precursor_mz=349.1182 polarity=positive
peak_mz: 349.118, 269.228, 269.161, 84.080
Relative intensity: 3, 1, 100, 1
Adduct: [M+H]+
Candidate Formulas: C12H20N4O6S (+1.6 ppm), C13H22ClN4O3P (-2.5 ppm), C13H13F5N6 (-3.6 ppm), C20H19ClF2O (+4.8 ppm); 51 CHNOPSFCl formulas within 5 ppm
Formula: C12H20N4O6S
Fragments: 269.161 C12H21N4O3+
Class: Organic acids and derivatives > Carboxylic acids and derivatives
Name: Relebactam
Smiles: O=C(NC1CCNCC1)C1CCC2CN1C(=O)N2OS(=O)(=O)O
Instrument: Orbitrap ID-X
Collision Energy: NCE 15%
